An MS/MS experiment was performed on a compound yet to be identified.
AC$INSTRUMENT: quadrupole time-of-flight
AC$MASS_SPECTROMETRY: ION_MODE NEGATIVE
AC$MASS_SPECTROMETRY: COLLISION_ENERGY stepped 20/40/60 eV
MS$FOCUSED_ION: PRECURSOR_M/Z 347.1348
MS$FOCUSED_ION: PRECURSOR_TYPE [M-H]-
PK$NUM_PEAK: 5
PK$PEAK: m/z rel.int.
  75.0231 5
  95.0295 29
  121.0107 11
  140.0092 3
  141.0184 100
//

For [M-H]- the neutral molecule weighs 347.1348 + 1.0073 = 348.1421.
formula_candidates=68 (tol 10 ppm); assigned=C17H21FN4OS; error=+0.2 ppm; rdbe=9
Which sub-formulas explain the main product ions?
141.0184 C7H6FS-, loss of C10H14N4O
140.0092 C7H5FS-, loss of C10H15N4O
121.0107 C7H5S-, loss of C10H15FN4O
95.0295 C6H4F-, loss of C11H16N4OS
75.0231 C6H3-, loss of C11H17FN4OS
Annotated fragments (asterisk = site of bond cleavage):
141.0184 *c1c(F)cccc1SC
140.0092 *c1c(F)cccc1SC
121.0107 *c1cccc(SC)c1*
95.0295 *c1cccc(F)c1*
Structure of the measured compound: 2-fluoro-N-[1-(1-methyl-1H-pyrazol-5-yl)piperidin-3-yl]-6-(methylsulfanyl)benzamide, C17H21FN4OS, CSc1cccc(F)c1C(=O)NC1CCCN(c2ccnn2C)C1.
